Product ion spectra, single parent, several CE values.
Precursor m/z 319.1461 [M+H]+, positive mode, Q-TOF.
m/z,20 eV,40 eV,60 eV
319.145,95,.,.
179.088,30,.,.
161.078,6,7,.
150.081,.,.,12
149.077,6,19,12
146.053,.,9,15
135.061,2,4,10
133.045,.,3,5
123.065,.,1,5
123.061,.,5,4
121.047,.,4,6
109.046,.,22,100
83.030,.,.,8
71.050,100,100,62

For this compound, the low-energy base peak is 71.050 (C4H7O+) and the high-energy base peak is 109.046 (C7H6F+).
fragments	179.088 C11H12FO+, 149.077 C10H10F+, 146.053 C10H7F+, 135.061 C9H8F+, 109.046 C7H6F+, 71.050 C4H7O+
formula	C17H19FN2O3
smiles	O1CCCC1c1noc(C2(c3cccc(F)c3)CCOCC2)n1
